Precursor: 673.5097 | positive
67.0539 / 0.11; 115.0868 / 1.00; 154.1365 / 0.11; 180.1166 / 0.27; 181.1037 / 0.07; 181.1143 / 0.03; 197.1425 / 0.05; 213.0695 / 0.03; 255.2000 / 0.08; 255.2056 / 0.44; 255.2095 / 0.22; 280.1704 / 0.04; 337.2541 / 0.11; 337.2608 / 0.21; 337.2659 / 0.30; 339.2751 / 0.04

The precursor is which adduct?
[2M+H]+
State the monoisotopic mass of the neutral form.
336.2525
Best-fit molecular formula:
C18H32N4O2
Interpreted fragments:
337.2608 C18H33N4O2+; 255.2056 C14H27N2O2+; 115.0868 C5H11N2O+
Notes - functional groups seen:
alcohol, urea, imidazole
What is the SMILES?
C1CCC(C(C)(CO)NC(=O)NCC(C)Cn2ccnc2C)CC1
Which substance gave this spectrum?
1-(2-cyclohexyl-1-hydroxypropan-2-yl)-3-[2-methyl-3-(2-methyl-1H-imidazol-1-yl)propyl]urea
Instrument:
Bruker timsTOF Pro 2
Energy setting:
60 eV
CCS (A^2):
261.9
